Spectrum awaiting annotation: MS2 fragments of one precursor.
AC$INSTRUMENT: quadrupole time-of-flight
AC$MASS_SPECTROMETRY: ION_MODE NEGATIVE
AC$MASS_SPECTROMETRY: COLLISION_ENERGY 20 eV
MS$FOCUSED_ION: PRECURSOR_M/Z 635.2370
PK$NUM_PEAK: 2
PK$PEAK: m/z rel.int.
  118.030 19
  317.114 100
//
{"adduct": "[2M-H]-", "formula": "C16H18N2O5", "groups": "carboxylic acid, amide, nitrile, benzene ring", "smiles": "N#Cc1ccc(OCC(=O)N(CC(=O)O)C2CCOCC2)cc1"}
